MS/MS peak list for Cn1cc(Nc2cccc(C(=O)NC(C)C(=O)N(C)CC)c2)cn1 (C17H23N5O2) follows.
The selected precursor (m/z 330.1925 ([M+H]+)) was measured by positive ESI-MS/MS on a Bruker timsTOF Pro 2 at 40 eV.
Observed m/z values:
130.054=38 144.067=30 145.075=93 155.059=135 157.062=29 172.088=880 173.083=72 200.083=1000
Ion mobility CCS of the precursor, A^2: 249.0
